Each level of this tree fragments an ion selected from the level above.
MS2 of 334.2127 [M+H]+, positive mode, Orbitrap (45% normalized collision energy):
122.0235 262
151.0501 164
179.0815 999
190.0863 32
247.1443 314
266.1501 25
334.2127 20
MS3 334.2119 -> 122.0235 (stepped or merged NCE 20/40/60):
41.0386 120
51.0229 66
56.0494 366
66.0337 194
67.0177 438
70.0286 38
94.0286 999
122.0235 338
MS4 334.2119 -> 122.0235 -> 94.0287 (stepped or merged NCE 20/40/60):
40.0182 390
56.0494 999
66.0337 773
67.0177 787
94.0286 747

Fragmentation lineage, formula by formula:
C18H28N3O3+ -(C12H24N2O)-> C6H4NO2+ -(CO)-> C5H4NO+
Q: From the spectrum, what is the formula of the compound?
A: C18H27N3O3
Q: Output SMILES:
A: O=C(NCCCN1CCOCC1)c1ccnc(OC2CCCC2)c1
